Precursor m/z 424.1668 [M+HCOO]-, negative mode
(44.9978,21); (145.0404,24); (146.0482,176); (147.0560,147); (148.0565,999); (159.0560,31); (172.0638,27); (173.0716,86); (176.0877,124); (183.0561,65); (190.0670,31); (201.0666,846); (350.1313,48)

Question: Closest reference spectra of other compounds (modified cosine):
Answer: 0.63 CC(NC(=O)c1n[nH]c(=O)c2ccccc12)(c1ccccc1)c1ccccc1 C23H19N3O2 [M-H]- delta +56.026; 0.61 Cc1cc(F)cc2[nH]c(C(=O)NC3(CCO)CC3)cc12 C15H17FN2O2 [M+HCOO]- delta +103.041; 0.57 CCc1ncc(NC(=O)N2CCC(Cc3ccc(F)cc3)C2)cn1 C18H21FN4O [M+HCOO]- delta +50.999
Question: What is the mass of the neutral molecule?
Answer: 379.1696
Question: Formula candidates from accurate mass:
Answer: C13H28ClF2N3O5 (+0.1 ppm), C22H22FN3O2 (-2.7 ppm), C10H19F6N9 (+4.8 ppm); 40 CHNOPSFCl formulas within 5 ppm
Question: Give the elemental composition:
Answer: C22H22FN3O2
Question: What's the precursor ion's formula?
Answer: C23H23FN3O4-
Question: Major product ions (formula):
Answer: 201.0666 C11H9N2O2-; 148.0565 C9H7FN-; 146.0482 C8H6N2O-
Question: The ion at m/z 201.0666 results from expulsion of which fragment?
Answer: C12H14FNO2
Question: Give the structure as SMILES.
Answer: C1CC2(C1)CN(C(=O)CCCc1ccc3[nH]c(=O)[nH]c3c1)c1cccc(F)c12
Question: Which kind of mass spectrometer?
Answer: Orbitrap ID-X
Question: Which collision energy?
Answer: NCE 60%
